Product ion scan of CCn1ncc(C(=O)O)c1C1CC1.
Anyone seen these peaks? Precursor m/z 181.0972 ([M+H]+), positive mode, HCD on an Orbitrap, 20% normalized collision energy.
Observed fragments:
181.097 100 C9H13N2O2+
163.086 3 C9H11N2O+
153.066 4 C7H9N2O2+
137.107 15 C8H13N2+
135.055 8 C7H7N2O+
109.076 10 C6H9N2+
81.044 3 C4H5N2+
